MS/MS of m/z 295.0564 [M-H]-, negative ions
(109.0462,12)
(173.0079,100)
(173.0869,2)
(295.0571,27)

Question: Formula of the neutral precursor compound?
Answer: C13H13FN2O3S
Question: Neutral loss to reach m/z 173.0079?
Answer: C6H6N2O
Question: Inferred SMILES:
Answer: Cc1ccc(S(=O)(=O)Nc2nocc2C2CC2)cc1F
Question: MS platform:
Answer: Bruker timsTOF Pro 2
Question: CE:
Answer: 20 eV
Question: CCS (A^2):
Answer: 166.4
